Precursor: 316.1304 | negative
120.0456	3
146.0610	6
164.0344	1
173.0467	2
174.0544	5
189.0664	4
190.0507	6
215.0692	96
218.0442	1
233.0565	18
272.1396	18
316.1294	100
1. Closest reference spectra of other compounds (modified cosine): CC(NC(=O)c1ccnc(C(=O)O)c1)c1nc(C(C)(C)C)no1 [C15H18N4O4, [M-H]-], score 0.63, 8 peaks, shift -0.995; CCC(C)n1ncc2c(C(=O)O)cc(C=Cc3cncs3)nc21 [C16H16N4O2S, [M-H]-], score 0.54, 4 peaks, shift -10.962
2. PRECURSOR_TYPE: [M-H]-
3. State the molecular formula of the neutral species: C16H19N3O4
4. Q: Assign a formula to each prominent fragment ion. 272.1396 C15H18N3O2-, 190.0507 C10H8NO3-, 146.0610 C9H8NO-
5. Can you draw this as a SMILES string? CC(NC(=O)c1cccc(C(=O)O)c1)c1nc(C(C)(C)C)no1
6. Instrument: Bruker timsTOF Pro 2
7. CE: 20 eV
8. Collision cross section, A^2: 189.3
